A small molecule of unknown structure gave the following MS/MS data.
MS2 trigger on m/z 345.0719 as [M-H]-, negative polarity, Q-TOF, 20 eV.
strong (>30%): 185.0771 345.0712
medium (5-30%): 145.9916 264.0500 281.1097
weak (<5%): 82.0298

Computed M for [M-H]-: 345.0719 + 1.0073 = 346.0792
Mass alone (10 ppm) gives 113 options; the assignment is C17H15FN2O3S, error +1.3 ppm, RDBE 11.
Assign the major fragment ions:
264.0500 C13H11FNO2S-, loss of C4H3NO
185.0771 C13H10F-, loss of C4H4N2O3S
145.9916 C4H4NO3S-, loss of C13H10FN
Top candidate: N-[(3-fluorophenyl)(phenyl)methyl]-1-(1,2-oxazol-3-yl)methanesulfonamide, C17H15FN2O3S, SMILES O=S(=O)(Cc1ccon1)NC(c1ccccc1)c1cccc(F)c1
